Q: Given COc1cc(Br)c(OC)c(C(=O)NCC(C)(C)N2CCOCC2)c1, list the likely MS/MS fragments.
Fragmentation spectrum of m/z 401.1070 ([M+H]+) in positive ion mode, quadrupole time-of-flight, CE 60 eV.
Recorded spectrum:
<msms>
  <pt mz="77.0390" rel="6"/>
  <pt mz="78.0466" rel="29"/>
  <pt mz="88.0761" rel="14"/>
  <pt mz="108.0576" rel="26"/>
  <pt mz="121.0293" rel="7"/>
  <pt mz="136.0529" rel="14"/>
  <pt mz="154.9496" rel="17"/>
  <pt mz="169.9369" rel="13"/>
  <pt mz="184.9235" rel="13"/>
  <pt mz="184.9600" rel="16"/>
  <pt mz="199.9473" rel="47"/>
  <pt mz="227.9424" rel="27"/>
  <pt mz="242.9655" rel="100"/>
</msms>
